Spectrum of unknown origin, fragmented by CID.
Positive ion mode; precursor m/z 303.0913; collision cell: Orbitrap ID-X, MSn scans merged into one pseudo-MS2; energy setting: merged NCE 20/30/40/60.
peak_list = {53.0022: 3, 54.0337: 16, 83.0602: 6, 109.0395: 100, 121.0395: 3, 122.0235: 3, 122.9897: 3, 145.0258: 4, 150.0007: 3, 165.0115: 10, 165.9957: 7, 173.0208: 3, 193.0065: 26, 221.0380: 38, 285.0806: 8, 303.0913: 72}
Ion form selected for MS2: [M+H]+
Which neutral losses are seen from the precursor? H2O (water) to 285.0806
Empirical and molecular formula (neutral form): C14H14N4O2S
Best-matching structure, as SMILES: CCOc1ccc2nc(NC(=O)c3ccnn3C)sc2c1
